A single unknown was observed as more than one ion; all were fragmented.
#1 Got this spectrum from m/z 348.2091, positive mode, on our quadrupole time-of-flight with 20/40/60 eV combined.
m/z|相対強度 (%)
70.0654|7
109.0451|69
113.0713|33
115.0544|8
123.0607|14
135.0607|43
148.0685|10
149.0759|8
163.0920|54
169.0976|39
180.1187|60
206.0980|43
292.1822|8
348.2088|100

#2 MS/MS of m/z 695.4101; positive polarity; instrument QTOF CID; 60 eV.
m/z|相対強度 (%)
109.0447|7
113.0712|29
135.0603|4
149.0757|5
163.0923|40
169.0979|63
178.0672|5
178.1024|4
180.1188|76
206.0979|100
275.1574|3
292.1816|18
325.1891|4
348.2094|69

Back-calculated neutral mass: 347.2018 from 348.2091 as [M+H]+, 347.2014 from 695.4101 as [2M+H]+.
What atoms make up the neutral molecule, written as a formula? C19H26FN3O2. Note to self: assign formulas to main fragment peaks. from the [M+H]+ precursor, 206.0980 C12H13FNO+; 180.1187 C11H15FN+; 163.0920 C11H12F+; 135.0607 C9H8F+; 109.0451 C7H6F+. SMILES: CCC(=O)N1CCC(NC(=O)N2CCC(c3cccc(F)c3)CC2)C1. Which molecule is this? 4-(3-fluorophenyl)-N-(1-propanoylpyrrolidin-3-yl)piperidine-1-carboxamide.
